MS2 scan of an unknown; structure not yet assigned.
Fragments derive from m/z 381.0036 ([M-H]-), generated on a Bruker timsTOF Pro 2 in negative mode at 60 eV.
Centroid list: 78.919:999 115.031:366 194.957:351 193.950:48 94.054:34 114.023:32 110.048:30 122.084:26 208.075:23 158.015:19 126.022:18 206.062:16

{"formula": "C14H15BrN4O2S", "groups": "aniline nitrogen, nitrile, sulfonamide, benzene ring, pyrazole, aryl bromide", "smiles": "CCn1nc(C)c(S(=O)(=O)Nc2cc(Br)ccc2C#N)c1C"}
